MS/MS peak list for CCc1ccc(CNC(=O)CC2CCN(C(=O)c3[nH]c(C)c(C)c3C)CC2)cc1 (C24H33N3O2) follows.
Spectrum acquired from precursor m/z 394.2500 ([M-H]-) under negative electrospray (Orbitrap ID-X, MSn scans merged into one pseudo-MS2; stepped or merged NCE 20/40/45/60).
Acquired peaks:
idx;m/z (Th);INTENSITY
1;41.9983;18
2;44.9977;3
3;108.0818;7
4;132.0820;2
5;133.0771;3
6;151.0875;26
7;160.0768;3
8;176.1082;4
9;259.1816;100
10;394.2504;27
